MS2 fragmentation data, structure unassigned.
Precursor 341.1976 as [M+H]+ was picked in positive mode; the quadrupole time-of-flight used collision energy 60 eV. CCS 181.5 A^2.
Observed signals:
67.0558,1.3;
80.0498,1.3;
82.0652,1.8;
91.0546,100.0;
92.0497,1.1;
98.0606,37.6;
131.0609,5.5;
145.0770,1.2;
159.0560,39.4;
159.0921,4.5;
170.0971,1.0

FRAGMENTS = 159.0921 C10H11N2+, 159.0560 C9H7N2O+, 131.0609 C8H7N2+, 98.0606 C5H8NO+, 91.0546 C7H7+
FORMULA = C19H24N4O2
SMILES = Cc1cccc(-c2noc(C3CCN(C(=O)N4CCCC4)CC3)n2)c1
